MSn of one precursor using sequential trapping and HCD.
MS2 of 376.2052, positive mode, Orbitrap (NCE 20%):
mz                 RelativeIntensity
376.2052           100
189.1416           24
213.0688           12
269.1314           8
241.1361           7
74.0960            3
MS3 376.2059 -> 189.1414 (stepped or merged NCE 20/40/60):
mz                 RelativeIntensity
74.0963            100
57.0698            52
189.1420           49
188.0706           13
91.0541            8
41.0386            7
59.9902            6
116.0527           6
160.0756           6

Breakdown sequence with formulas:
C20H30N3O2S+ -(C11H9NO2)-> C9H21N2S+
- Adduct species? [M+H]+
- What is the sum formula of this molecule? C20H29N3O2S
- Translate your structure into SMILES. CCCCN=C1SC(CC(=O)Nc2cccc(C)c2)C(=O)N1CCCC
